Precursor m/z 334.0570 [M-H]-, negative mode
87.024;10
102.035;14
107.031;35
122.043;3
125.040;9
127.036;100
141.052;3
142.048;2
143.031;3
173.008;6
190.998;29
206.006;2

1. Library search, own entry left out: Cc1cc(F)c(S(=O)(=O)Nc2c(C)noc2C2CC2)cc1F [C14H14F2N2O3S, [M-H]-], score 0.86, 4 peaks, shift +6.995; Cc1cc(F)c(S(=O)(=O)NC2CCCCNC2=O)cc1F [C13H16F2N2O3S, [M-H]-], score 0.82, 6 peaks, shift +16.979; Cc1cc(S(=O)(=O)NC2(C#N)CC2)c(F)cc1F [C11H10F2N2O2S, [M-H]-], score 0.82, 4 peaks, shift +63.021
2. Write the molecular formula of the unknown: C13H15F2NO5S
3. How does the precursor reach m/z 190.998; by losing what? C6H9NO3
4. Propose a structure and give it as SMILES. O=C(O)CC1COCCN1S(=O)(=O)c1cccc(C(F)F)c1
5. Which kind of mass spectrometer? Bruker timsTOF Pro 2
6. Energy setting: 60 eV
7. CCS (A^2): 173.0
